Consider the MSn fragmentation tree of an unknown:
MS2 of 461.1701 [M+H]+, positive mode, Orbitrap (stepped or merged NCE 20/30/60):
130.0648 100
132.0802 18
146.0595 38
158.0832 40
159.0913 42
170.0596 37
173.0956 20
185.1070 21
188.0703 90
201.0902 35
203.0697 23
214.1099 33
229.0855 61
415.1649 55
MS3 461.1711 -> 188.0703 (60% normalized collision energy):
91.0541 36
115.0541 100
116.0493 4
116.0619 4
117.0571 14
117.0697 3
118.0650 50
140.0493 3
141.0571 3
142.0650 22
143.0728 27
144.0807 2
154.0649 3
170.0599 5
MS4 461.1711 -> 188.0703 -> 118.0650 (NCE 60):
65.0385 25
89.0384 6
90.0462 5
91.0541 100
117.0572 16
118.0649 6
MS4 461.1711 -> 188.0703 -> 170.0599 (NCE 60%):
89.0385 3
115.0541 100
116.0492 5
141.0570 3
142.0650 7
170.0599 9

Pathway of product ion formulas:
C26H25N2O6+ -(C15H15NO4)-> C11H10NO2+ -(C3H2O2)-> C8H8N+
C26H25N2O6+ -(C15H15NO4)-> C11H10NO2+ -(H2O)-> C11H8NO+
Formula: C26H24N2O6
Class: Organic acids and derivatives / Carboxylic acids and derivatives
Smiles: CC(Oc1ccc2c3c(c(=O)oc2c1)CCC3)C(=O)NC(Cc1c[nH]c2ccccc12)C(=O)O
Name: EiM07-17155
